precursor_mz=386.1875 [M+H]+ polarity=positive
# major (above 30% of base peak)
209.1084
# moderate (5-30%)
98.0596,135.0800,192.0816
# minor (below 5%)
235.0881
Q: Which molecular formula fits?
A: C21H24FN3O3
Q: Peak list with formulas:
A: 209.1084 C11H14FN2O+, 192.0816 C11H11FNO+, 135.0800 C9H11O+
Q: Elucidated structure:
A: c1cc(N2CC(CNC(=O)NCCc3ccc(OC)cc3)CC2=O)ccc1F
Q: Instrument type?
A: Orbitrap ID-X
Q: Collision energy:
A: NCE 30
